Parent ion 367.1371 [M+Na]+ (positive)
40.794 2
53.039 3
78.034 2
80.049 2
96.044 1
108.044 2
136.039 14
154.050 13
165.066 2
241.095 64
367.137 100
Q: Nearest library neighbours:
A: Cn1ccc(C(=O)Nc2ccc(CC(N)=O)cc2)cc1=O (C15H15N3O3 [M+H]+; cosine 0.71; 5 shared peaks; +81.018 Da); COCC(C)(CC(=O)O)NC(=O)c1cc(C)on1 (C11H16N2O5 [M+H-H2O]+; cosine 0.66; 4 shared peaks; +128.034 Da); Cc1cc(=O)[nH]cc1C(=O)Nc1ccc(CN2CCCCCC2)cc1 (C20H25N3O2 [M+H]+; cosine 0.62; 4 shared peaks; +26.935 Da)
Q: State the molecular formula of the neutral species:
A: C17H20N4O4
Q: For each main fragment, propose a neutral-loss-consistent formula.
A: 241.095 C12H14N2NaO2+, 136.039 C7H6NO2+, 53.039 C4H5+
Q: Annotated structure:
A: COc1nccnc1OC1CCCN(C(=O)c2cccn(C)c2=O)C1
Q: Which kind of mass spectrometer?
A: Orbitrap ID-X, MSn scans merged into one pseudo-MS2
Q: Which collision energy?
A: merged NCE 20/40/45/60
